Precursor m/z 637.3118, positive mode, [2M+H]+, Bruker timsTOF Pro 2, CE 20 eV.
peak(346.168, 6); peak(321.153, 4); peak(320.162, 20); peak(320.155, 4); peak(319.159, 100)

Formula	C16H22N4OS
Fragments	319.159 C16H23N4OS+
